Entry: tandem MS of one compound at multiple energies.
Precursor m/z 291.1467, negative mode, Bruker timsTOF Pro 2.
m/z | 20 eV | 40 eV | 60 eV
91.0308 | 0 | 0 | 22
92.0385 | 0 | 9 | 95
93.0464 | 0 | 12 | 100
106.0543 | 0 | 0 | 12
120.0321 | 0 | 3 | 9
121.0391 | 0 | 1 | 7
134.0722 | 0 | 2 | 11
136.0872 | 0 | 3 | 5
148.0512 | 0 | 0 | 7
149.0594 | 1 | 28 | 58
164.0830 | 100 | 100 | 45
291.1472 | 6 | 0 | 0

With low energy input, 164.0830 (C8H10N3O-) is the prominent product ion; with high energy input, 93.0464 (C5H5N2-) is.
- What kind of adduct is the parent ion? [M-H]-
- Fragmentation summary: 164.0830 C8H10N3O-; 134.0722 C7H8N3-; 106.0543 C6H6N2-; 93.0464 C5H5N2-; 92.0385 C5H4N2-; 91.0308 C5H3N2-
- What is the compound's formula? C14H20N4O3
- Annotated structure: C1CCC(CNC(=O)Nc2ccnc(C(=O)N(C)C)c2)O1
